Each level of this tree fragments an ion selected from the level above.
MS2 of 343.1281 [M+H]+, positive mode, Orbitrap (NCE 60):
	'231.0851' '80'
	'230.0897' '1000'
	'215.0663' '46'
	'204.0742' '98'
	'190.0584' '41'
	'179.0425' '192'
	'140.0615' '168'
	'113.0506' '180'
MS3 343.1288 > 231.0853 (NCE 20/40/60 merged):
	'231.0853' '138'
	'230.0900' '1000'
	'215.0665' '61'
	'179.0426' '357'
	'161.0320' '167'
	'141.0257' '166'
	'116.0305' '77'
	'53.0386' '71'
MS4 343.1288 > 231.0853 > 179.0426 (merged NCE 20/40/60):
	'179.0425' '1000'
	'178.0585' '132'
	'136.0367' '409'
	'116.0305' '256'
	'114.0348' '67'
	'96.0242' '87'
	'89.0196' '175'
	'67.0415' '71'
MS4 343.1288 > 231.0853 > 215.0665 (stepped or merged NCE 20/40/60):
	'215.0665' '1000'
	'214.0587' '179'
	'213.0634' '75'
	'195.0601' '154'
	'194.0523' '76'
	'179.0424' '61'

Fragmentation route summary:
C14H15F4N6+ -(C5H5FN2)-> C9H10F3N4+ -(FH5N2)-> C9H5F2N2+
C14H15F4N6+ -(C5H5FN2)-> C9H10F3N4+ -(H2N)-> C9H8F3N3+
So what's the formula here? C14H14F4N6
Which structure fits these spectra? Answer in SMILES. Cc1cc(C(F)(F)F)nc(N2CCN(c3ncncc3F)CC2)n1
